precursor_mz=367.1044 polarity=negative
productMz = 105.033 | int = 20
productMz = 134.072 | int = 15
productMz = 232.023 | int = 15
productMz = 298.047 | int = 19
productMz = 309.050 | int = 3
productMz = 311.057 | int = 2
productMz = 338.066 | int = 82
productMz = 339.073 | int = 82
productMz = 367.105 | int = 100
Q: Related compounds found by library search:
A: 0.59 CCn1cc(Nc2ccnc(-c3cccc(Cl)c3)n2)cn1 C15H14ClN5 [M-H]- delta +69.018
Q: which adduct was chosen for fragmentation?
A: [M-H]-
Q: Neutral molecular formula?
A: C19H17FN4OS
Q: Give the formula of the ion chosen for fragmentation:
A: C19H16FN4OS-
Q: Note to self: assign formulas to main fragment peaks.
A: 339.073 C17H12FN4OS-; 338.066 C17H11FN4OS-
Q: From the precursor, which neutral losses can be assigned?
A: C2H4 (ethylene) to 339.073
Q: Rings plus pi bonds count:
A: 13
Q: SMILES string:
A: O=c1[nH]c(Cc2ccn(CC)n2)nc2sc(C)c(-c3ccc(F)cc3)c12
Q: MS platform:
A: Bruker timsTOF Pro 2
Q: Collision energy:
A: 40 eV
Q: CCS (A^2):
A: 196.1
